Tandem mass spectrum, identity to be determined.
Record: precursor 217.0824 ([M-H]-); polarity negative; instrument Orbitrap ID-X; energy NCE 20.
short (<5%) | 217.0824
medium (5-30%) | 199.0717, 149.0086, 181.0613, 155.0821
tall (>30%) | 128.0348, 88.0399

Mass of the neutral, [M-H]- basis: 217.0824 + 1.0073 = 218.0897 Da
4 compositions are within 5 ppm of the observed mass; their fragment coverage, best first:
C8H14N2O5 -2.7 ppm, 88%
C11H19ClS +0.4 ppm, 0%
C14H12F2 -4.7 ppm, 0%
The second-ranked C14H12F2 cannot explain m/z 128.0348, whereas C8H14N2O5 assigns it as C5H6NO3-.
Formula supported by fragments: C8H14N2O5, -2.7 ppm, RDBE 3.
Fragment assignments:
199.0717 C8H11N2O4-, loss of water (H2O)
181.0613 C8H9N2O3-, loss of two waters (H4O2)
155.0821 C7H11N2O2-, loss of CH2O3
128.0348 C5H6NO3-, loss of C3H7NO2
88.0399 C3H6NO2-, loss of pyroglutamic acid (C5H7NO3)
Substructures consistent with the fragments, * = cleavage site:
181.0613 *C(=O)C(N)CCC(=O)NC(C)C(*)=O
Identity: Gamma-Glutamylalanine, C8H14N2O5, structure CC(NC(=O)CCC(N)C(=O)O)C(=O)O.
What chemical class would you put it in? Organic acids and derivatives > Carboxylic acids and derivatives > Amino acids, peptides, and analogues
